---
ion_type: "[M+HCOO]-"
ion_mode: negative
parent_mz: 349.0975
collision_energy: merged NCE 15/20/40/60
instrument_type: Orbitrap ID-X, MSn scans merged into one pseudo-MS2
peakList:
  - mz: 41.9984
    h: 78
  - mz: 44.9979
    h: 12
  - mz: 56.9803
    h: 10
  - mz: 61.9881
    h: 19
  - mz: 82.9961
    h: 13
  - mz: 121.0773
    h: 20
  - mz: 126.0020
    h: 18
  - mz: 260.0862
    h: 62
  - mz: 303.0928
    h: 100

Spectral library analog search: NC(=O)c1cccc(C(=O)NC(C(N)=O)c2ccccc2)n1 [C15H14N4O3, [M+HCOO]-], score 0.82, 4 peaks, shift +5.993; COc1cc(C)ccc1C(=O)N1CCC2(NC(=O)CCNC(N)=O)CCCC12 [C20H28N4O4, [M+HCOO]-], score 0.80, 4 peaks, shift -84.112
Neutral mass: 304.0994
What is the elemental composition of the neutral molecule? C14H16N4O2S
NEUTRAL_LOSSES: CH2O2 (formic acid from the adduct) to 303.0928
Which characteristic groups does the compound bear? amide, piperidine, thiophene, imidazole
Candidate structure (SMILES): c1(C2CCN(C(=O)c3ccc(C(N)=O)s3)CC2)ncc[nH]1
